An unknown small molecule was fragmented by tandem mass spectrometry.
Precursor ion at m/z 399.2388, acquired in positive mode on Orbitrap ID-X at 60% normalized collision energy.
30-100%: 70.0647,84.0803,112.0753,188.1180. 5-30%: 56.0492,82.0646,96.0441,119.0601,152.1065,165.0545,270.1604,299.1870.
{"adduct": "[M+H]+", "precursor_ion": "C22H31N4O3+", "fragments": "270.1604 C16H20N3O+; 188.1180 C11H14N3+; 165.0545 C9H9O3+; 152.1065 C9H14NO+; 119.0601 C7H7N2+; 112.0753 C6H10NO+; 84.0803 C5H10N+; 70.0647 C4H8N+", "formula": "C22H30N4O3", "groups": "amide; carbamate; benzene ring; piperidine; pyrrolidine; imidazole", "smiles": "CC(C)(C)OC(=O)N1CCCC(C(=O)N2CCC(n3cnc4ccccc43)C2)C1"}
